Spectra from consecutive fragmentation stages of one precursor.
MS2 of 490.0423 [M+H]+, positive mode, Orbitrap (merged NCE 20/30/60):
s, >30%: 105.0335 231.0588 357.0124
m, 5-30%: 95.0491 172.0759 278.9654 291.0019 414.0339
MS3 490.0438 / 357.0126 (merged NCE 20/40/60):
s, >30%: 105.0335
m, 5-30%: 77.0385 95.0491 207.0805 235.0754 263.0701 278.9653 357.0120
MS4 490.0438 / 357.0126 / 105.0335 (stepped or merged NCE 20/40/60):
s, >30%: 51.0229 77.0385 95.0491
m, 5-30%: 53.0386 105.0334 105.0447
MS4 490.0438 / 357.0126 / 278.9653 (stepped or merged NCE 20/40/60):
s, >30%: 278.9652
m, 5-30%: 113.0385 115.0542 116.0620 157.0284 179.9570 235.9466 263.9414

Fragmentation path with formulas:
C21H21BrN3O4S+, minus C3H7N3OS gives C18H14BrO3+
{"formula": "C21H20BrN3O4S", "smiles": "COc1cc(C2NC(=S)NC(c3ccccc3)=C2C(C)=O)cc(Br)c1OCC(N)=O"}
